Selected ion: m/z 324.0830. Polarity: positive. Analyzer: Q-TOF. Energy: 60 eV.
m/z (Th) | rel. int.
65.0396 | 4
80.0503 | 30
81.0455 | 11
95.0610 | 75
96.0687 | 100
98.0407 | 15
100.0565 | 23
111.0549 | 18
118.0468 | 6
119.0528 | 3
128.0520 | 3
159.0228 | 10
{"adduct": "[M+H]+", "candidate_formulas": "C9H18ClN7S2 (+1.1 ppm), C11H15F2N3O4S (+1.8 ppm), C7H20ClFN5O2PS (+2.9 ppm), C9H17F3NO6P (+3.6 ppm), C11H18FN3O3S2 (-5.1 ppm); 75 CHNOPSFCl formulas within 10 ppm", "formula": "C11H15F2N3O4S", "groups": "carboxylic acid, sulfonamide, piperidine, pyrazole", "smiles": "Cc1n[nH]c(C)c1S(=O)(=O)N1CCC(C(=O)O)C(F)(F)C1"}
